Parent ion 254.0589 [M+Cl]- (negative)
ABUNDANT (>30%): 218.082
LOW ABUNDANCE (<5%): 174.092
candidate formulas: C12H13NO3 (-0.2 ppm), C10H15F2NS (+0.8 ppm), C7H14ClN5O (+3.7 ppm), C6H14N5O2P (+4.5 ppm)
formula: C12H13NO3
fragments: 218.082 C12H12NO3-; 174.092 C11H12NO-
smiles: CC1CC1C(=O)Nc1ccc(C(=O)O)cc1
instrument: Orbitrap ID-X
collision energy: NCE 15%
